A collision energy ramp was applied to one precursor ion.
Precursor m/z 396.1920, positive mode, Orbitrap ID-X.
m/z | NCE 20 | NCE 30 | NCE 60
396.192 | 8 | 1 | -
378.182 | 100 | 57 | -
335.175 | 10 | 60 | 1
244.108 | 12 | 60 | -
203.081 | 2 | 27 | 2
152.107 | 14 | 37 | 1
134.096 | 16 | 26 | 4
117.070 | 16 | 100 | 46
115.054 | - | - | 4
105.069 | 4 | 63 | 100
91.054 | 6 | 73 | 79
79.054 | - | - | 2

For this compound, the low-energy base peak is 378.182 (C22H24N3O3+) and the high-energy base peak is 105.069 (C8H9+).
Question: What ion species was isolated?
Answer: [M+H]+
Question: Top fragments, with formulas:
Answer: 378.182 C22H24N3O3+; 335.175 C21H23N2O2+; 244.108 C13H14N3O2+; 203.081 C11H11N2O2+; 152.107 C9H14NO+; 134.096 C9H12N+; 117.070 C9H9+; 105.069 C8H9+
Question: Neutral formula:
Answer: C22H25N3O4
Question: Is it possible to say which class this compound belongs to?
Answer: Organoheterocyclic compounds / Azolidines
Question: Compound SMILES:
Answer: O=C(CC1NC(=O)N(CCc2ccccc2)C1=O)NC(CO)Cc1ccccc1
